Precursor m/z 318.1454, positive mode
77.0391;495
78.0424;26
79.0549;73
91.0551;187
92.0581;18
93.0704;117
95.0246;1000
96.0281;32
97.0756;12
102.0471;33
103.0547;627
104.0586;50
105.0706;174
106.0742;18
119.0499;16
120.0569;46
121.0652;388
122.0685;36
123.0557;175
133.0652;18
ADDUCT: [M+H]+
NEUTRAL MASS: 317.1376
FORMULA: C16H19N3O4
FRAGMENTS: 121.0652 C8H9O+; 103.0547 C8H7+; 95.0246 C4H3N2O+; 91.0551 C7H7+; 77.0391 C6H5+
SMILES: CCn1cc(C(=O)NCCc2ccc(OCC(=O)O)cc2)cn1
INSTRUMENT: Bruker timsTOF Pro 2
COLLISION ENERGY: 60 eV
CCS: 169.0
